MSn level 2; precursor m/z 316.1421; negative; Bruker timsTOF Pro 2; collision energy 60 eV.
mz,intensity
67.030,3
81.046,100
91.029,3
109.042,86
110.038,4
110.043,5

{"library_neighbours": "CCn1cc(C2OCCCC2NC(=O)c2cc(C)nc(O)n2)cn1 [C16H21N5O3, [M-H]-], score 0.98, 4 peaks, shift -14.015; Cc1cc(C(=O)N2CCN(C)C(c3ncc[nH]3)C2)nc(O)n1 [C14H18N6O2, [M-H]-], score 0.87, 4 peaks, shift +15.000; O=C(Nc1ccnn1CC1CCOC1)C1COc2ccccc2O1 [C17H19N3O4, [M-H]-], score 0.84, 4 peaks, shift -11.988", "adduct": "[M-H]-", "candidate_formulas": "C8H25ClN7O2P (-0.7 ppm), C15H19N5O3 (+1.9 ppm), C10H19F4N5O2 (+6.0 ppm), C10H25F2N5S2 (-8.1 ppm); 31 CHNOPSFCl formulas within 10 ppm", "formula": "C15H19N5O3", "precursor_ion": "C15H18N5O3-", "fragments": "110.038 C4H4N3O-, 109.042 C5H5N2O-, 81.046 C4H5N2-", "groups": "amide; pyrazole; pyrimidine", "smiles": "CCn1cc(C2OCCC2NC(=O)c2cc(C)nc(O)n2)cn1"}
